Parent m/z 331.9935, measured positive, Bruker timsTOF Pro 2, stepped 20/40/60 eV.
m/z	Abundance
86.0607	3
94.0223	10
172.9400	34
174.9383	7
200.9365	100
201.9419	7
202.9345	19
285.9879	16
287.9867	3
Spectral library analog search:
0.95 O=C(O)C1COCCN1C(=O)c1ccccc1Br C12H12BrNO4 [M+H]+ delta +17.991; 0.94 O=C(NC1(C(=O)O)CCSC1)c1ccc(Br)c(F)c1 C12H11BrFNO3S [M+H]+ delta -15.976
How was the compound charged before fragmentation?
[M+H]+
Molecule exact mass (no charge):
330.9855
Which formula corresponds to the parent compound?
C12H11BrFNO4
Structure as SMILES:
O=C(O)C1COCCN1C(=O)c1cc(F)ccc1Br
